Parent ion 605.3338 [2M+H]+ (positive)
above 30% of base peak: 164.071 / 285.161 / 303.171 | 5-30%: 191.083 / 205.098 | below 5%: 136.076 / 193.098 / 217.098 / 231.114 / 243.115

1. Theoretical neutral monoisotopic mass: 302.1630
2. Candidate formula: C17H22N2O3
3. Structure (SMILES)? C(C)(C)c1cc(C(=O)N2CC3CC4CC3C2C4O)cc(O)n1
4. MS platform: Bruker timsTOF Pro 2
5. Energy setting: 60 eV
6. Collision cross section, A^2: 252.8
